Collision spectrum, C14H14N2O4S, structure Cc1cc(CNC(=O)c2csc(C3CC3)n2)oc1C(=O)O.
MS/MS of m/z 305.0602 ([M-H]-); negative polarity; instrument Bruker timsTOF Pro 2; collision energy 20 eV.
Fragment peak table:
big peaks, over 30%: 167.029	261.070. mid-size peaks, 5 to 30%: 124.023	305.060. small peaks, up to 5%: 100.023	227.083.
CCS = 179.8
